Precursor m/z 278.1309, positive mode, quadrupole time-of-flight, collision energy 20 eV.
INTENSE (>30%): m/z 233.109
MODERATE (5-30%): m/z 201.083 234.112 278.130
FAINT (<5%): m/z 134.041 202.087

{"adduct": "[M+H]+", "formula": "C14H16FN3O2", "smiles": "COC1CC(C(N)=O)N(Cc2cc(C#N)ccc2F)C1"}
